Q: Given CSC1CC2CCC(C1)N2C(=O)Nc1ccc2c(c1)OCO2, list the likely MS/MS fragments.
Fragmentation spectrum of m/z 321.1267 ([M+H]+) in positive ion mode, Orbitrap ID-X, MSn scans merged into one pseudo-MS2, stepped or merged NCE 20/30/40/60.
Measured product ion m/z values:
mz | I | ion
--- | --- | ---
184.0769 | 100 | 
93.0697 | 65 | C7H9+
110.0963 | 43 | C7H12N+
67.0542 | 24 | C5H7+
163.0389 | 23 | 
74.9898 | 23 | 
91.0541 | 23 | C7H7+
51.0229 | 19 | C4H3+
129.0696 | 17 | 
77.0385 | 16 | C6H5+
158.0997 | 16 | C8H16NS+
141.0730 | 15 | C8H13S+
321.1256 | 14 | C16H21N2O3S+
95.0490 | 13 | C6H7O+
107.0126 | 11 | C6H3O2+
